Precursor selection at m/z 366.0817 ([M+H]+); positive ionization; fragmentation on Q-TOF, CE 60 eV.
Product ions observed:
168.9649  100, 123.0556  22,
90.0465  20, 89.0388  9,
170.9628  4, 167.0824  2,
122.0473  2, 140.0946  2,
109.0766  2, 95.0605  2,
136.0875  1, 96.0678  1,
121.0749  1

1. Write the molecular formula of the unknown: C16H20BrN3O2
2. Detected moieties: amide; alcohol; benzene ring; pyrazole; aryl bromide
3. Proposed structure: Cc1nn(CCO)c(C)c1C(=O)N(C)Cc1ccccc1Br
